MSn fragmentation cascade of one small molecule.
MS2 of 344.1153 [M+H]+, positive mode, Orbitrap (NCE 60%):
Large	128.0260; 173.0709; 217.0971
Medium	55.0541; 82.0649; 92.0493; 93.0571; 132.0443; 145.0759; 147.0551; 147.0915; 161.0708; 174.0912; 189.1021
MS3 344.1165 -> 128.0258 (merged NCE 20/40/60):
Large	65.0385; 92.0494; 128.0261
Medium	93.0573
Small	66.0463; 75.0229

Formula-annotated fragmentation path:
C18H19ClN3O2+ -(C12H12N2O2)-> C6H7ClN+
Give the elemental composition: C18H18ClN3O2. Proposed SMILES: O=C(Nc1cccc(N2CCCCC2=O)c1)Nc1ccccc1Cl.
